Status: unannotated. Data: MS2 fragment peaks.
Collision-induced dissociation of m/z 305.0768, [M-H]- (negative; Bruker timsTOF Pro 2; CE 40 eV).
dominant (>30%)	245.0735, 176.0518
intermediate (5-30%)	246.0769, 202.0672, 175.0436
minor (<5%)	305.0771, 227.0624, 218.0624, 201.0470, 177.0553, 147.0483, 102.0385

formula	C15H15FN2O2S
smiles	Cc1cc(F)cc2c(=O)c(C(=O)N3CCSCC3)c[nH]c12
name	6-fluoro-8-methyl-3-(thiomorpholine-4-carbonyl)-1,4-dihydroquinolin-4-one
